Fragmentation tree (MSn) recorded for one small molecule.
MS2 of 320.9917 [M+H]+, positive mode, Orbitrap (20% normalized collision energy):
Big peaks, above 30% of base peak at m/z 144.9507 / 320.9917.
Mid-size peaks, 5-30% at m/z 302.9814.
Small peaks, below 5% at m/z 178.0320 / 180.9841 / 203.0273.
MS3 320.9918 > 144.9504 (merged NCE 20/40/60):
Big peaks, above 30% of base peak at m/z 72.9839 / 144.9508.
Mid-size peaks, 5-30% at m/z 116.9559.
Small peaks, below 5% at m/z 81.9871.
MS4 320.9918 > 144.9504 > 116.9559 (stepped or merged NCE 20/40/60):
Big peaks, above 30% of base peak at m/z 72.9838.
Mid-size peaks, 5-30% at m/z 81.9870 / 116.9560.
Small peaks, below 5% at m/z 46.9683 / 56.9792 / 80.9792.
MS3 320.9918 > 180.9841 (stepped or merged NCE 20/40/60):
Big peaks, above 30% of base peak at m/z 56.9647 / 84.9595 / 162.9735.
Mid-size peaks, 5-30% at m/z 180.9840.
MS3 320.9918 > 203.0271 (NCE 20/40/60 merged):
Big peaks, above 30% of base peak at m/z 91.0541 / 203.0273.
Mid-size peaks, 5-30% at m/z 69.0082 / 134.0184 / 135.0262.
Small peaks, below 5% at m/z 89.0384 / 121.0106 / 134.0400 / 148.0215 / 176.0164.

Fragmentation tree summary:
C14H10ClN2OS2+ -(C9H8N2S)-> C5H2ClOS+ -(CO)-> C4H2ClS+
C14H10ClN2OS2+ -(C4H3ClS)-> C10H7N2OS+
Best-fit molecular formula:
C14H9ClN2OS2
Identify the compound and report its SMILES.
O=C(Nc1nc(-c2ccccc2)cs1)c1ccc(Cl)s1
